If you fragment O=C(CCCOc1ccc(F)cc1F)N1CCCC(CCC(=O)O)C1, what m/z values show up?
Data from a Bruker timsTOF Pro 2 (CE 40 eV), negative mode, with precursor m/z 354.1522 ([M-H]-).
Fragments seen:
strong (>30%): 129.016 [C6H3F2O-]
medium (5-30%): 156.103 [C8H14NO2-] 224.130 [C12H18NO3-]
weak (<5%): 89.003 [C6HO-] 109.009
